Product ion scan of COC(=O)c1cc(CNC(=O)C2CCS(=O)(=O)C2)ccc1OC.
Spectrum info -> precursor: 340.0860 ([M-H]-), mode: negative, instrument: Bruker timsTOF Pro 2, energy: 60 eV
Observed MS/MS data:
63.963:999[O2S-] 64.972:177[HO2S-] 90.011:52 90.986:855[C2H3O2S-] 104.052:52[C7H6N-] 117.020:43 118.028:47 119.039:115 144.046:40[C9H6NO-] 146.023:67 159.069:43[C10H9NO-] 165.058:56 176.034:209[C9H6NO3-] 176.039:48[C6H10NO3S-] 178.051:115[C9H8NO3-]
